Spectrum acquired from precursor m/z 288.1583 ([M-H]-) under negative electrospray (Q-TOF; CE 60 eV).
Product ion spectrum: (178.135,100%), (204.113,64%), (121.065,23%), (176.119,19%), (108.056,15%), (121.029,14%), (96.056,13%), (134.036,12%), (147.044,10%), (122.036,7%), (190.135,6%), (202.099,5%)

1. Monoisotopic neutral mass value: 289.1651
2. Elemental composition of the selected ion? C13H18N7O-
3. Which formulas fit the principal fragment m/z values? 204.113 C11H14N3O-; 178.135 C10H16N3-; 176.119 C10H14N3-
4. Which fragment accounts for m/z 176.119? C10H14N3-
5. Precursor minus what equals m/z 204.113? C2H4N4
6. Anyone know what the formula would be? C13H19N7O
7. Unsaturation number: 8
8. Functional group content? amide; pyrazole
9. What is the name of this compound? N-(5-cycloheptyl-1H-pyrazol-3-yl)-2-(1H-1,2,3,4-tetrazol-1-yl)acetamide
10. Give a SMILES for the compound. c1c(NC(=O)Cn2cnnn2)n[nH]c1C1CCCCCC1
